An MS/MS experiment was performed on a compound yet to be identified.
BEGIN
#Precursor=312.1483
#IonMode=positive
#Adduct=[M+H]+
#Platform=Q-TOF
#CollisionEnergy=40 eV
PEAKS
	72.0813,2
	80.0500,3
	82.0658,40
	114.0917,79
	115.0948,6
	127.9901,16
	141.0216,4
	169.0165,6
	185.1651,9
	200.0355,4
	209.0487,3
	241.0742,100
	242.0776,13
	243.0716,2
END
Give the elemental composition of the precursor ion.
C15H23ClN3O2+
Neutral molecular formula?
C15H22ClN3O2
Substructures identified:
amide; methoxy; tertiary amine; pyrrolidine; aryl chloride
Report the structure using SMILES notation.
C(=O)(c1cc(Cl)c[nH]1)N1CC(OC)CC1CN1CCCC1
